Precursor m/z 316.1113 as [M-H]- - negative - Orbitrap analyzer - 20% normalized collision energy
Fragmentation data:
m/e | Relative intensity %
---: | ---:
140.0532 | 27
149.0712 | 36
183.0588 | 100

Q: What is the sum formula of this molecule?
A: C16H19N3O2S
Q: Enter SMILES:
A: CCc1c(C)sc(NC(=O)Nc2ccc(C)cc2)c1C(N)=O
